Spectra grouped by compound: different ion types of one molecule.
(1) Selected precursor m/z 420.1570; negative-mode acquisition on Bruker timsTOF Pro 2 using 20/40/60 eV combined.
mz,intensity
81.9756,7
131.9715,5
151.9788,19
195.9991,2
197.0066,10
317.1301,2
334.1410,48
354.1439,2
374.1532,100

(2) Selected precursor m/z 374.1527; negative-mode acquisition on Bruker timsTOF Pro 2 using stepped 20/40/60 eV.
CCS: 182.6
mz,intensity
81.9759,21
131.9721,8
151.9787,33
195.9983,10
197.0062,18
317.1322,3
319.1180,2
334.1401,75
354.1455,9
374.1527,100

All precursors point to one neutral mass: 375.1588 from 420.1570 as [M+HCOO]-, 375.1600 from 374.1527 as [M-H]-.
Formula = C17H24F3N3OS
Fragments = from the [M+HCOO]- precursor, 374.1532 C17H23F3N3OS-, 151.9788 C4HF3NS-, 131.9715 C4F2NS-, 81.9756 C3NS-
Smiles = CN(Cc1nc(C(F)(F)F)cs1)C(=O)NC1CCCC12CCCCC2
Name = 3-methyl-1-{spiro[4.5]decan-1-yl}-3-{[4-(trifluoromethyl)-1,3-thiazol-2-yl]methyl}urea
